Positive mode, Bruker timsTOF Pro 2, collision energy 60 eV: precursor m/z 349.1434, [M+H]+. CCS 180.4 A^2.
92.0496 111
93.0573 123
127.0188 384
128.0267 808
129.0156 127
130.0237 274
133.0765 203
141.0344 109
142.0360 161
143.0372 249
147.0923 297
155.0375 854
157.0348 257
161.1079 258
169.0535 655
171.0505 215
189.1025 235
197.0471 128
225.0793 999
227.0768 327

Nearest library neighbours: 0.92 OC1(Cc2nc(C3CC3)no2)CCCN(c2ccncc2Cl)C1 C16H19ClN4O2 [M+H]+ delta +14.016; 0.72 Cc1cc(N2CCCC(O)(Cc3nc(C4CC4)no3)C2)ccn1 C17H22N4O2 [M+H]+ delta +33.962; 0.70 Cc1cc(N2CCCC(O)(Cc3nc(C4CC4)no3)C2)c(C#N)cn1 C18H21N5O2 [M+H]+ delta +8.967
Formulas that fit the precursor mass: C17H21ClN4O2 (+2.4 ppm), C11H23ClF2N4O4 (-4.2 ppm), C12H27ClFN2O4P (-5.7 ppm); 81 CHNOPSFCl formulas within 10 ppm
What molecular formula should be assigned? C17H21ClN4O2
Which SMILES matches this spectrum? Cc1nccc(N2CCCC(O)(Cc3nc(C4CC4)no3)C2)c1Cl
